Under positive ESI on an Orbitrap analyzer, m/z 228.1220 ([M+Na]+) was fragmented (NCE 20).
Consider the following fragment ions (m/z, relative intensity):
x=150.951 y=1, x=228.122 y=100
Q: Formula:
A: C10H15N5
Q: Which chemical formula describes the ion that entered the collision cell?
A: C10H15N5Na+
